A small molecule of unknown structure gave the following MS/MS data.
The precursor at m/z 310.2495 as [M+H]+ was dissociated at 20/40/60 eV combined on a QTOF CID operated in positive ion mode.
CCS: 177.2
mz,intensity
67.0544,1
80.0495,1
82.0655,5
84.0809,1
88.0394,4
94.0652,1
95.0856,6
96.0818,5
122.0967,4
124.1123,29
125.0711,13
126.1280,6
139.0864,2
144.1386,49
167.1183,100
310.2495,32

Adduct [M+H]+ -> M = 310.2495 - 1.0073 = 309.2422 Da
How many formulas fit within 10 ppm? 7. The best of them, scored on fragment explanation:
C14H32FN3O3 -1.8 ppm, 22%
C17H31N3O2 +1.9 ppm, 97%
C10H28FN9O +6.9 ppm, 26%
C17H31N3O2 explains the most fragment signal, so it is taken as the formula (+1.9 ppm, 4 rings plus double bonds).
Given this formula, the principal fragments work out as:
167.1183 C9H15N2O+, loss of C8H17NO
144.1386 C8H18NO+, loss of C9H14N2O
126.1280 C8H16N+, loss of C9H16N2O2
125.0711 C6H9N2O+, loss of C11H23NO
124.1123 C8H14N+, loss of C9H18N2O2
95.0856 C7H11+, loss of C10H21N3O2
82.0655 C5H8N+, loss of C12H24N2O2
Likely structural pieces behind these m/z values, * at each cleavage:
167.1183 *C(=O)NC1CCN(CC=C)CC1
144.1386 *N(C)CC1CCCCC1O
126.1280 *C1CCN(CC=C)CC1
125.0711 *C(=O)NC1CCN(*)CC1
Output: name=3-[(2-hydroxycyclohexyl)methyl]-3-methyl-1-[1-(prop-2-en-1-yl)piperidin-4-yl]urea; formula=C17H31N3O2; smiles=C=CCN1CCC(NC(=O)N(C)CC2CCCCC2O)CC1
